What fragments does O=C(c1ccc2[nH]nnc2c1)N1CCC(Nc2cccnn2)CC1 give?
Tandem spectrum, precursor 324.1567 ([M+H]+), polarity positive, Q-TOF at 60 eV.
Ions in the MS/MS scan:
62.018|3 90.035|100 91.020|5
96.056|9 118.030|57 118.042|8
146.035|34
